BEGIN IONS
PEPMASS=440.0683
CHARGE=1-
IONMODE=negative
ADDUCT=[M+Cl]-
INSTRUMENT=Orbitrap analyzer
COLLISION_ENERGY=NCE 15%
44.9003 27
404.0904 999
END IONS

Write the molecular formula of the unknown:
C21H16ClN5O2
Substance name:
4-{2-[(4-CHLOROPHENYL)AMINO]-1H-1,3-BENZODIAZOLE-5-CARBONYL}-N-METHYLPYRIDINE-2-CARBOXAMIDE
Structure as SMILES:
CNC(=O)c1cc(C(=O)c2ccc3nc(Nc4ccc(Cl)cc4)[nH]c3c2)ccn1
